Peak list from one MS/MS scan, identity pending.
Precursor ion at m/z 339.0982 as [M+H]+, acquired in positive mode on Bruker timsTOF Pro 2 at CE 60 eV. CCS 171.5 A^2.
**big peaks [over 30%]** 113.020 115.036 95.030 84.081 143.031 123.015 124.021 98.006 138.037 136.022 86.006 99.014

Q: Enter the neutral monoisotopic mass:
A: 338.0901
Q: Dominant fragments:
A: 143.031 C7H5F2O+; 138.037 C7H8NS+; 124.021 C6H6NS+; 115.036 C6H5F2+; 113.020 C6H3F2+; 98.006 C4H4NS+; 95.030 C6H4F+; 84.081 C5H10N+
Q: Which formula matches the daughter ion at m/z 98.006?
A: C4H4NS+
Q: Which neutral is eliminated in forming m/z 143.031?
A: C9H12N2OS
Q: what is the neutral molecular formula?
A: C16H16F2N2O2S
Q: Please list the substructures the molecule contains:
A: amide; benzene ring; piperidine; thiazole; aryl fluoride
Q: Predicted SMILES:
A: O=C(COc1ccc(F)cc1F)N1CCCCC1c1nccs1
